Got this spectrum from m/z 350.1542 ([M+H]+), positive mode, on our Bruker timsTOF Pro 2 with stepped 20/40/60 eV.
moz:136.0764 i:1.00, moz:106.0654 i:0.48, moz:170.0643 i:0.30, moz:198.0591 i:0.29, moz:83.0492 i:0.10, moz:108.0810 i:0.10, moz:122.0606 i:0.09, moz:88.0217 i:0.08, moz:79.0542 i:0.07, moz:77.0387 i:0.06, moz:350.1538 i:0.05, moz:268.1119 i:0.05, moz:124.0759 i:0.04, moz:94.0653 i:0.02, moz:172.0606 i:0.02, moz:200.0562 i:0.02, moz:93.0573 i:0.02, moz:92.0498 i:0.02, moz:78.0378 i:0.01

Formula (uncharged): C17H23N3O3S. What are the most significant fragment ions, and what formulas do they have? 198.0591 C9H12NO2S+; 170.0643 C8H12NOS+; 136.0764 C8H10NO+; 122.0606 C7H8NO+; 108.0810 C7H10N+; 106.0654 C7H8N+; 88.0217 C3H6NS+; 83.0492 C5H7O+. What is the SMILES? COc1nc(C)ccc1CNC(=O)C1CSCN1C(=O)C1CCC1. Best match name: 3-cyclobutanecarbonyl-N-[(2-methoxy-6-methylpyridin-3-yl)methyl]-1,3-thiazolidine-4-carboxamide.
